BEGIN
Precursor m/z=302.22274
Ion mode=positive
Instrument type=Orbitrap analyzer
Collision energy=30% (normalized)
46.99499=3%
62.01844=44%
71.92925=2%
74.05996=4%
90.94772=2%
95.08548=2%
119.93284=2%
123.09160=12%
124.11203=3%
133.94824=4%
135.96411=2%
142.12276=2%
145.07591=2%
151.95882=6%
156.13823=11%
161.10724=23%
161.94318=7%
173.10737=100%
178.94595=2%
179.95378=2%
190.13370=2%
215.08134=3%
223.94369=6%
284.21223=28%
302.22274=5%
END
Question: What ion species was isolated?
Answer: [M+H]+
Question: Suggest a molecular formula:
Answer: C18H27N3O
Question: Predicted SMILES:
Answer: CCCn1c(CNCC2(O)CCCCC2)nc2ccccc21
